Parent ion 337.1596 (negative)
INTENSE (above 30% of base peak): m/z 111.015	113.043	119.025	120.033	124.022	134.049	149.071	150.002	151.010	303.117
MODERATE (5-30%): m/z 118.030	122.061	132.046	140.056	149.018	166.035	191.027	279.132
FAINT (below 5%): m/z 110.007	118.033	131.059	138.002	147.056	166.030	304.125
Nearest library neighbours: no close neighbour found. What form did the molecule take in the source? [M-H]-. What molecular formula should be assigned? C17H26N2O3S. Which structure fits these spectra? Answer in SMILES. CCc1sc(NC(=O)CCCC2CCOCC2)c(C(N)=O)c1C. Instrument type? Bruker timsTOF Pro 2. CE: 60 eV. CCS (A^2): 183.0.
